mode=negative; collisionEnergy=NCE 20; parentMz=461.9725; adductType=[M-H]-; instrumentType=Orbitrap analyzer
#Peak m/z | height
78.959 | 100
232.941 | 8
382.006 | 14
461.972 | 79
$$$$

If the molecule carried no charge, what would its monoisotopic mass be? 462.9811
Elemental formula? C15H9ClF6NO5P
Key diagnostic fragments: 78.959 = metaphosphate
What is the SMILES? O=C(Nc1cc(C(F)(F)F)cc(C(F)(F)F)c1)c1cc(Cl)ccc1OP(=O)(O)O
